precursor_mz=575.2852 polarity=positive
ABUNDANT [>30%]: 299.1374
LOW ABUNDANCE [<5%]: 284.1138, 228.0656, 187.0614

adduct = [2M+Na]+
formula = C15H20N2O3
precursor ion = C30H40N4NaO6+
fragments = 299.1374 C15H20N2NaO3+
smiles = COc1cccc(C)c1C(=O)NCC(=O)N1CCCC1
instrument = Bruker timsTOF Pro 2
collision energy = 60 eV
ccs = 232.9
